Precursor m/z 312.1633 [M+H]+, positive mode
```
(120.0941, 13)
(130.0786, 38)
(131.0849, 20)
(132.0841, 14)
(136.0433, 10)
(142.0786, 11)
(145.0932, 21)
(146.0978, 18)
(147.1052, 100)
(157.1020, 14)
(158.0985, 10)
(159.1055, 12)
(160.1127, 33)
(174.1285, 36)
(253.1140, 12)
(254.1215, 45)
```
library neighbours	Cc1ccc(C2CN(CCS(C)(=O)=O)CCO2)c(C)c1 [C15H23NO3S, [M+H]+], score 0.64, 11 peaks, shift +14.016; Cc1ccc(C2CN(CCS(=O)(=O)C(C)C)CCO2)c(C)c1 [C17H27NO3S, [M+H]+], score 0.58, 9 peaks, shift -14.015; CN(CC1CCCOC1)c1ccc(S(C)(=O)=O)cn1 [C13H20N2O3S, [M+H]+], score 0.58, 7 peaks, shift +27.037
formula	C16H25NO3S
fragments	254.1215 C13H20NO2S+; 174.1285 C12H16N+; 160.1127 C11H14N+; 147.1052 C10H13N+; 130.0786 C10H10+
smiles	Cc1ccc(C)c(C2CN(CCS(C)(=O)=O)C(C)CO2)c1
instrument	Bruker timsTOF Pro 2
collision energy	40 eV
ccs	175.1
